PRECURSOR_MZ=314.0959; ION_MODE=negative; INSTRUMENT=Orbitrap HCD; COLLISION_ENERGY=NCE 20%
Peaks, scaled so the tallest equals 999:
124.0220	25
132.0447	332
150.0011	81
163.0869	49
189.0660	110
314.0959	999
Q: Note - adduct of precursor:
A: [M-H]-
Q: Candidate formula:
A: C16H17N3O2S
Q: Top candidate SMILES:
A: CNC(=O)Cc1ccc(NC(=O)c2cccnc2SC)cc1
